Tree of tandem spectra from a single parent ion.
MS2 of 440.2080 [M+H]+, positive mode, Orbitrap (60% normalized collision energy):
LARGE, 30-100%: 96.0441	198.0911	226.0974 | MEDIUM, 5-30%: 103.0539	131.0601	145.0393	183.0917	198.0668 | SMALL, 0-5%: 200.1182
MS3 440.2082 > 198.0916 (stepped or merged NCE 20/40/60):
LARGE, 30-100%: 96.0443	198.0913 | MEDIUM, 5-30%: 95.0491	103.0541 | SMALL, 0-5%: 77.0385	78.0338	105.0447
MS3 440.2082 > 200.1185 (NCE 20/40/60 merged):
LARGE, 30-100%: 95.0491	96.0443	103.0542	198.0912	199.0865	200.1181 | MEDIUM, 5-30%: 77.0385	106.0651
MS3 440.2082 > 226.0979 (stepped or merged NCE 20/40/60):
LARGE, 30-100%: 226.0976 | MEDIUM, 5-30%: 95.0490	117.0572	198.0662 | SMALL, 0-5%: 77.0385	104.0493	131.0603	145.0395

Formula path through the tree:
C26H26N5O2+ -(C13H14N4O)-> C13H12NO+
C26H26N5O2+ -(C14H12N2O2)-> C12H14N3+
C26H26N5O2+ -(C13H14N2O)-> C13H12N3O+
Question: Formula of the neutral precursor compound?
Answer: C26H25N5O2
Question: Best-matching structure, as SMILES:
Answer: O=C(Nc1cc(C2CC2)nn1-c1ccccc1)NC(Cn1ccccc1=O)c1ccccc1
